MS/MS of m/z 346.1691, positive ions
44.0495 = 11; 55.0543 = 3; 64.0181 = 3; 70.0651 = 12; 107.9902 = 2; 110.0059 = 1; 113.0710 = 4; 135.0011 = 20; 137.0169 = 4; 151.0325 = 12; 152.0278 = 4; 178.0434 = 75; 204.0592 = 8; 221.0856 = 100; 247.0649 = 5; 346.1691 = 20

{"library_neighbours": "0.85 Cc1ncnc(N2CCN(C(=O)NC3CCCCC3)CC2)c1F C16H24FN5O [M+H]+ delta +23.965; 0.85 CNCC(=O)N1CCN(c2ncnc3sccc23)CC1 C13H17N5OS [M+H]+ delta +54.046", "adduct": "[M+H]+", "neutral_mass": "345.1623", "candidate_formulas": "C17H23N5OS (-1.5 ppm), C11H26Cl2FN7 (+2.2 ppm), C18H29Cl2NO (-2.3 ppm), C16H27NO5S (+2.4 ppm), C12H26F2N3O4P (-3.1 ppm); 23 CHNOPSFCl formulas within 5 ppm", "formula": "C17H23N5OS", "precursor_ion": "C17H24N5OS+", "fragments": "247.0649 C11H11N4OS+, 221.0856 C10H13N4S+, 204.0592 C10H10N3S+, 178.0434 C8H8N3S+, 152.0278 C6H6N3S+, 135.0011 C6H3N2S+, 70.0651 C4H8N+, 44.0495 C2H6N+", "smiles": "O=C(NC1CCCCC1)N1CCN(c2ncnc3sccc23)CC1", "instrument": "Orbitrap ID-X, MSn scans merged into one pseudo-MS2", "collision_energy": "merged NCE 20/30/40/60"}
